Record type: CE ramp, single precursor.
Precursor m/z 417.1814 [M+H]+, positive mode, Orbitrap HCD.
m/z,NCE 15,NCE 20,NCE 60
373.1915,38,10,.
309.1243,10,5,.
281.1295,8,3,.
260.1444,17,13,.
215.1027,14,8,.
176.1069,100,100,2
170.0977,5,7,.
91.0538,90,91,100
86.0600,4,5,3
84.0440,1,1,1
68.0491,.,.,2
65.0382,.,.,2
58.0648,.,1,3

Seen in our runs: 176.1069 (C11H14NO+) tops the low-energy scan, 91.0538 (C7H7+) tops the high-energy scan.
{"formula": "C22H25FN2O5", "smiles": "CN(CCOc1ccccc1F)C(=O)C1CC(O)CN1C(=O)OCc1ccccc1"}
